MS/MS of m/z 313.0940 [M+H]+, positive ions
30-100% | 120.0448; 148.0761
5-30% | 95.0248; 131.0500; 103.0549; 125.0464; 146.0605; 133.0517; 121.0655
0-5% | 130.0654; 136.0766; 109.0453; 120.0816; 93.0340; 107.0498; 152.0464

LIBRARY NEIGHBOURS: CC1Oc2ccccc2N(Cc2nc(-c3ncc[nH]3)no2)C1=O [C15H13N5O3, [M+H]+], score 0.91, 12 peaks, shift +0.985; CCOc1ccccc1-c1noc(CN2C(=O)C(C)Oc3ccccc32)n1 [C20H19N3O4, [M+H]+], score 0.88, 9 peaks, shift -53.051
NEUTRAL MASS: 312.0859
FORMULA: C15H12N4O4
NAME: 2-methyl-4-{[3-(1,3-oxazol-4-yl)-1,2,4-oxadiazol-5-yl]methyl}-3,4-dihydro-2H-1,4-benzoxazin-3-one
SMILES: CC1Oc2ccccc2N(Cc2nc(-c3cocn3)no2)C1=O
INSTRUMENT: Bruker timsTOF Pro 2
COLLISION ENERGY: 40 eV
